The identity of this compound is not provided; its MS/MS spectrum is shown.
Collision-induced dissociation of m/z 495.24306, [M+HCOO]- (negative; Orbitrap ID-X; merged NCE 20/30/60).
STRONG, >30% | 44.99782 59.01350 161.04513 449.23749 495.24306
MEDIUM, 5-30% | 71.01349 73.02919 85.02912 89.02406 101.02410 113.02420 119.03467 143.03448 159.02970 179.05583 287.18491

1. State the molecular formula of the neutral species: C21H38O10
2. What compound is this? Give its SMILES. CC(C)(OC1OC(CO)C(O)C(O)C1O)C1CCC(O)(CO)C2CC(O)C(C)(O)C2C1
3. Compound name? Atractyloside B
4. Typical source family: Asteraceae
